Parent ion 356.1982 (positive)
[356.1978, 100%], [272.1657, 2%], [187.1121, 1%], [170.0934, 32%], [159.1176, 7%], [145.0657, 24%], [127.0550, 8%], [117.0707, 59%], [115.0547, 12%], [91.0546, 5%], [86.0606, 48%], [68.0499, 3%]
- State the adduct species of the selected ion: [M+H]+
- Mass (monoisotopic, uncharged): 355.1896
- Formulas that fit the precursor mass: C20H25N3O3 (+3.7 ppm), C18H27F2N3S (+4.4 ppm), C16H29F3NO2P (+6.0 ppm), C20H28ClF2N (+8.7 ppm); 42 CHNOPSFCl formulas within 10 ppm
- Molecular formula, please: C20H25N3O3
- Is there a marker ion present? 91.0546 = benzyl/tropylium
- Suggested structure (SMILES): Cc1noc(C2CC(O)CN2C(=O)CC=Cc2ccc(C(C)C)cc2)n1
- Instrument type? Bruker timsTOF Pro 2
- CE: stepped 20/40/60 eV
